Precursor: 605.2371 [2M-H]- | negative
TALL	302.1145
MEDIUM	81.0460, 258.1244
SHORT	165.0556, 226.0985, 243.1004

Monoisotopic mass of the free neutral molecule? 303.1219
Formula: C15H17N3O4
Formula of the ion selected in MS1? C30H33N6O8-
MS2 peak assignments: 302.1145 C15H16N3O4-, 258.1244 C14H16N3O2-, 81.0460 C4H5N2-
RDBE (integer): 9
What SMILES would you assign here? COc1cc(C(=O)O)ccc1CCNC(=O)c1ccnn1C
Instrument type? Bruker timsTOF Pro 2
CE: 40 eV
Collision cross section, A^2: 236.7
